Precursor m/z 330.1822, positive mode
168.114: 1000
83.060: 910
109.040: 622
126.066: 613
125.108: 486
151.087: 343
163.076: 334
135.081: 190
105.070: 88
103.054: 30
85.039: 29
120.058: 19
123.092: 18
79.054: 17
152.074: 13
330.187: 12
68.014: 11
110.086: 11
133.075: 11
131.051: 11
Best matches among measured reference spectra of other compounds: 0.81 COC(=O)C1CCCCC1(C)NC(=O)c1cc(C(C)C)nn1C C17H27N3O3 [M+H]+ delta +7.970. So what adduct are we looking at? [M+H]+. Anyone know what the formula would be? C18H23N3O3. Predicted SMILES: COc1ccc2c(c1)OCCC2NC(=O)c1c(C)n[nH]c1C(C)C. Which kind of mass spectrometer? Bruker timsTOF Pro 2. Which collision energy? 40 eV. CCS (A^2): 186.3.
